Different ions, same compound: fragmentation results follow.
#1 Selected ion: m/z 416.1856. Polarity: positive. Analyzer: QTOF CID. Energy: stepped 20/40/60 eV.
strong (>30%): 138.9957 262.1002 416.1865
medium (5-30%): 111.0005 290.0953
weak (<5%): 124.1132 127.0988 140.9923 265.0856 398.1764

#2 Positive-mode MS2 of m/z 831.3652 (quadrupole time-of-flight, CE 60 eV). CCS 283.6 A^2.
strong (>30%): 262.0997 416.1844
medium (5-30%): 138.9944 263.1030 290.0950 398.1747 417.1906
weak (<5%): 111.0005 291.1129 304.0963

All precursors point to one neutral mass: 415.1783 from 416.1856 as [M+H]+; 415.1790 from 831.3652 as [2M+H]+.
Formula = C21H26ClN5O2
Fragments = from the [M+H]+ precursor, 290.0953 C16H17ClNO2+, 262.1002 C15H17ClNO+, 138.9957 C7H4ClO+, 111.0005 C6H4Cl+
Smiles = CCn1cnnc1CNC(=O)C1CC2CCCCC2N1C(=O)c1cccc(Cl)c1
